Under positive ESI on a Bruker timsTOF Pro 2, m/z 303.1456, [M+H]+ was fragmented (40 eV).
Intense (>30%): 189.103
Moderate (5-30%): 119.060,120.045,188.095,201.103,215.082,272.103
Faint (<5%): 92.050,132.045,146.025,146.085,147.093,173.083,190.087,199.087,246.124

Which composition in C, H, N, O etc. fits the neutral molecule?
C15H18N4O3
Structure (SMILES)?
CNC(=O)NCC(=O)Nc1ccc(-c2nc(C)c(C)o2)cc1
